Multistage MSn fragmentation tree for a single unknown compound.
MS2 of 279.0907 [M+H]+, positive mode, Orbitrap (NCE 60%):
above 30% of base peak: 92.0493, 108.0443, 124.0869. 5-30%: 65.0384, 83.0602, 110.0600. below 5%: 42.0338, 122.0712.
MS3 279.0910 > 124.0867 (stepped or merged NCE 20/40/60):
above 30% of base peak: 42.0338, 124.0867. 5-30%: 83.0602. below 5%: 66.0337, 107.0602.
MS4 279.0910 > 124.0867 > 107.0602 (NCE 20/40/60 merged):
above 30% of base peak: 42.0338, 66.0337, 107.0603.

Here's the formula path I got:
C12H15N4O2S+ -(C6H5NO2S)-> C6H10N3+ -(H3N)-> C6H7N2+
formula: C12H14N4O2S
smiles: O=S(=O)(Nc1cc(C)nc(C)n1)c1ccc(N)cc1
name: Sulfisomidine
